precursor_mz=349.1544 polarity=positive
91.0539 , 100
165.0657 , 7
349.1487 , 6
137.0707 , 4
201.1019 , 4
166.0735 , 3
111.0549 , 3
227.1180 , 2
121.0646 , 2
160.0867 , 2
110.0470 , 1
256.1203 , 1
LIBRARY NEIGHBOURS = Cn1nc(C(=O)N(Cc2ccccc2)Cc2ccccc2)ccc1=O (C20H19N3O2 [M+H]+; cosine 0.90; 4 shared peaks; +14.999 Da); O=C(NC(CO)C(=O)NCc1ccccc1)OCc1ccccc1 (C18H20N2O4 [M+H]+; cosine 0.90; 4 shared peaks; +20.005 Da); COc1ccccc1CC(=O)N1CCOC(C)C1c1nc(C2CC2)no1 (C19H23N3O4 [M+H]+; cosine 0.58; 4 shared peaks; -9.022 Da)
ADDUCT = [M+H]+
CANDIDATE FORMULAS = C21H20N2O3 (-0.8 ppm), C9H20F4N8S (+1.0 ppm), C15H26Cl2N4O (-3.6 ppm), C18H21FN2O4 (-4.1 ppm); 31 CHNOPSFCl formulas within 5 ppm
FORMULA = C21H20N2O3
FRAGMENTS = 165.0657 C8H9N2O2+, 137.0707 C7H9N2O+, 91.0539 C7H7+
RDBE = 13
SMILES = CC(Oc1ccccc1)C(=O)Nc1ncccc1OCc1ccccc1
INSTRUMENT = Orbitrap ID-X
COLLISION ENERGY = NCE 30%
